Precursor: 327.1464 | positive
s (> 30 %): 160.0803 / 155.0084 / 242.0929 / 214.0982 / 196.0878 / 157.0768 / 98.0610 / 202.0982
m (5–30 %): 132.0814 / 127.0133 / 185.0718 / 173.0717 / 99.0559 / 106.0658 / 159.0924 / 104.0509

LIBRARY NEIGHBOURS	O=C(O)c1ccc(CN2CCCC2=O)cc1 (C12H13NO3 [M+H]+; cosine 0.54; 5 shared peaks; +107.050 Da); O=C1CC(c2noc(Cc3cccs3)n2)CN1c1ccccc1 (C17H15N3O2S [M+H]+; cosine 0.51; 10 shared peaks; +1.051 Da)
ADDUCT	[M+H]+
NEUTRAL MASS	326.1379
FORMULA	C17H18N4O3
FRAGMENTS	242.0929 C13H12N3O2+; 214.0982 C12H12N3O+; 202.0982 C11H12N3O+; 196.0878 C12H10N3+; 98.0610 C5H8NO+
NAME	4-[5-(1-methyl-5-oxopyrrolidin-3-yl)-1,2,4-oxadiazol-3-yl]-1-phenylpyrrolidin-2-one
SMILES	N1(C)CC(c2nc(C3CC(=O)N(c4ccccc4)C3)no2)CC1=O
INSTRUMENT	Bruker timsTOF Pro 2
COLLISION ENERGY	40 eV
